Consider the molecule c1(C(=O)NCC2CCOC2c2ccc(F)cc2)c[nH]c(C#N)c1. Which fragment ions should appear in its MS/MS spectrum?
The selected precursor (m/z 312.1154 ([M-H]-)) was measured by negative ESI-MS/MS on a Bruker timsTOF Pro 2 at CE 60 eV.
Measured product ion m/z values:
moz = [90.0225, 91.0304, 116.0258, 118.0171]
rel_int = [17, 100, 5, 4]
ion = ["C5H2N2-", "C5H3N2-", "C6H2N3-", "C6H2N2O-"]
CCS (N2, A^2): 177.7
